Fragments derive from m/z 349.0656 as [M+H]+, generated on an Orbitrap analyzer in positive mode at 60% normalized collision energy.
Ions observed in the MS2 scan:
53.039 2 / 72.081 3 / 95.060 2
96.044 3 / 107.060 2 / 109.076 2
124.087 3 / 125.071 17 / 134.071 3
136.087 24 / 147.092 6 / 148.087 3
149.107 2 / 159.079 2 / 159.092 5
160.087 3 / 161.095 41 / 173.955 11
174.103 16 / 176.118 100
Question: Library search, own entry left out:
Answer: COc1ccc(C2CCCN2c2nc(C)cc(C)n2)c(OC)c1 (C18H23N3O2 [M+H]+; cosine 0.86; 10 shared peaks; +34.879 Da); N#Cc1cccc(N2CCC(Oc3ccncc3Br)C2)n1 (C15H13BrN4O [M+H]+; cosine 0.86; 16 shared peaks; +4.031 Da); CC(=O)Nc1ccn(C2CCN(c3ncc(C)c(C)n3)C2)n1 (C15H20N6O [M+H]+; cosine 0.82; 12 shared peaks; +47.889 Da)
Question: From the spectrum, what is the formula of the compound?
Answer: C15H17BrN4O
Question: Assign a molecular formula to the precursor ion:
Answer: C15H18BrN4O+
Question: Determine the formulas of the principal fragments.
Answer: 176.118 C10H14N3+; 174.103 C10H12N3+; 173.955 C5H5BrNO+; 161.095 C9H11N3+; 136.087 C7H10N3+
Question: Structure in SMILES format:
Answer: CCc1cnc(N2CCC(Oc3ccncc3Br)C2)nc1
